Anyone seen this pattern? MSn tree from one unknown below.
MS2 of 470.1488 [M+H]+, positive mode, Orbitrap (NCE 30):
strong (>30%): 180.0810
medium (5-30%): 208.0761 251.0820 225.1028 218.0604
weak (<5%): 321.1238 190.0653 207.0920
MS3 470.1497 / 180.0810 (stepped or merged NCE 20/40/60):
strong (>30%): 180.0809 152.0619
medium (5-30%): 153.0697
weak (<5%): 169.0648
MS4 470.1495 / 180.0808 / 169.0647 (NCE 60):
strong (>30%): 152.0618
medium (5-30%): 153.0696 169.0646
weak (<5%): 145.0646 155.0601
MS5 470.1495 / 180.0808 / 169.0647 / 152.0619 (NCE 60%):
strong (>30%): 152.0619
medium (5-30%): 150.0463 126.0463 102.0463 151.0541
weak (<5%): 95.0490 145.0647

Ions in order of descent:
C22H21F5N3O3+, minus C9H11F5N2O3 gives C13H10N+
{"formula": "C22H20F5N3O3", "class": "Dibenzazepines", "smiles": "CC(C)(C(=O)NCC(F)(F)C(F)(F)F)C(=O)NC1C(=O)Nc2ccccc2-c2ccccc21"}
